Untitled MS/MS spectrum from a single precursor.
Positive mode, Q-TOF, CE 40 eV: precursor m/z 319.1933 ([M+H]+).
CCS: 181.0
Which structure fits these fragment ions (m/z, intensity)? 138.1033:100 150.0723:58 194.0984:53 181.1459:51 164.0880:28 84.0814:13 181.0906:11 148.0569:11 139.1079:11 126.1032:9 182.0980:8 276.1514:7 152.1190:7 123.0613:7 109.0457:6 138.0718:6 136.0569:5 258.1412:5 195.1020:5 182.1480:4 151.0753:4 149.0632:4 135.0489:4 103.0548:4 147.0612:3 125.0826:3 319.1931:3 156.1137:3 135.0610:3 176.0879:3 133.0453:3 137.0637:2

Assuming [M+H]+, subtracting the adduct gives 319.1933 - 1.0073 = 318.1860 Da for the neutral.
19 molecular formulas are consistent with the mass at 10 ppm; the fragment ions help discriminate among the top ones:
C17H23FN4O +1.4 ppm, 96%
C14H24F2N4O2 -2.2 ppm, 59%
C20H22N4 +5.0 ppm, 61%
C10H20F2N10 +6.2 ppm, 92%
C12H26N6O2S +7.0 ppm, 88%
Formula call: C17H23FN4O | +1.4 ppm | RDBE 8
Main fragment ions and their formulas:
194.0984 C11H13FNO+, loss of C6H11N3
164.0880 C10H11FN+, loss of C7H13N3O
150.0723 C9H9FN+, loss of C8H15N3O
148.0569 C9H7FN+, loss of C8H17N3O
84.0814 C5H10N+, loss of C12H14FN3O
Product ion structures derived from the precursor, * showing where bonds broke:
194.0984 *CN1CCOC(c2cccc(F)c2)C1
Formula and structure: C17H23FN4O; c1(C2CN(Cc3n[nH]c(C(C)(C)C)n3)CCO2)cccc(F)c1
